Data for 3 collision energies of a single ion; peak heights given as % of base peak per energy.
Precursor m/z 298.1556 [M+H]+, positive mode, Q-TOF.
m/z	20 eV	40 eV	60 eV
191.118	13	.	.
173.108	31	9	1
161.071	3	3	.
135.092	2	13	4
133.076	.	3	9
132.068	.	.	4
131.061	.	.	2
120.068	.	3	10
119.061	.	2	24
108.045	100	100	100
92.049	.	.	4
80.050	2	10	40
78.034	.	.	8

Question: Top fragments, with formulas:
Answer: 191.118 C11H15N2O+, 173.108 C11H13N2+, 135.092 C8H11N2+, 120.068 C7H8N2+, 119.061 C7H7N2+, 108.045 C6H6NO+, 80.050 C5H6N+
Question: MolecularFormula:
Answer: C17H19N3O2
Question: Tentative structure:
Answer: Cc1cc[nH]c1C(=O)N1CC(C)C(=O)N(C)c2ccccc21
